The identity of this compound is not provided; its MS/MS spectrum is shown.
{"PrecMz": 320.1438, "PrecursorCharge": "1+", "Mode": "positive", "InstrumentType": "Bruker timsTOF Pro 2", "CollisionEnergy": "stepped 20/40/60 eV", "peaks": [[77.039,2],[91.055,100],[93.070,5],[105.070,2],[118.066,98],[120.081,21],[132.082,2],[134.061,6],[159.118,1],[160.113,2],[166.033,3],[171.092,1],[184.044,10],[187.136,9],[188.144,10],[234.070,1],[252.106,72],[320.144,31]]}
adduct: [M+H]+
formula: C16H21N3O2S
rdbe: 8
groups: sulfonamide; benzene ring; pyrazole
smiles: CC1(S(=O)(=O)NCc2ccc(Cn3cccn3)cc2)CCC1
